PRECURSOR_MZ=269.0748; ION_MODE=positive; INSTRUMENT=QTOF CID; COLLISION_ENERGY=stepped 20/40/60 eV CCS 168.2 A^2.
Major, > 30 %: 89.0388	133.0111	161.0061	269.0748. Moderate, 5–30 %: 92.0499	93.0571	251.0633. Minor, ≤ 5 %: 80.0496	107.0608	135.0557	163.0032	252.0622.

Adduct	[M+H]+
Neutral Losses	H2O (water) to 251.0633
Formula	C15H12N2OS
Smiles	c1cccc2scc(C(=O)NCc3cccnc3)c12
